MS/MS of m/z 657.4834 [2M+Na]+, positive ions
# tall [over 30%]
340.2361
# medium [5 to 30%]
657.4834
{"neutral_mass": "317.2467", "formula": "C19H31N3O", "fragments": "340.2361 C19H31N3NaO+", "instrument": "Bruker timsTOF Pro 2", "collision_energy": "20 eV", "ccs": "279.9"}
